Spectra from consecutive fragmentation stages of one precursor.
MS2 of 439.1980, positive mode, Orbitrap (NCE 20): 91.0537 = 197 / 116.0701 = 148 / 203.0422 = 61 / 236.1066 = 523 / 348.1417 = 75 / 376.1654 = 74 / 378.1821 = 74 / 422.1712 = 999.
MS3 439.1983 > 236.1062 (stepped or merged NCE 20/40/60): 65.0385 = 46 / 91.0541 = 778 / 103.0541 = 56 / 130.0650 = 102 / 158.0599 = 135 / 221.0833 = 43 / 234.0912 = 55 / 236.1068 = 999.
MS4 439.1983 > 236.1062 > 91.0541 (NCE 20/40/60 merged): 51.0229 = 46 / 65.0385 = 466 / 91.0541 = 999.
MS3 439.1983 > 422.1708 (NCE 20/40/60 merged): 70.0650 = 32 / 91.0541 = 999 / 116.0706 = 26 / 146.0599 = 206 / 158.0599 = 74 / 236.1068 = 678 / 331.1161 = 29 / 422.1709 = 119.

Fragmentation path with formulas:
C23H27N4O5+ -(C7H13N3O4)-> C16H14NO+ -(C9H7NO)-> C7H7+
C23H27N4O5+ -(H3N)-> C23H24N3O5+
Adduct	[M+H]+
Formula	C23H26N4O5
Smiles	NC(=O)NCCCC(NC(=O)Cn1ccc2ccc(OCc3ccccc3)cc21)C(=O)O
Name	EiM08-12174
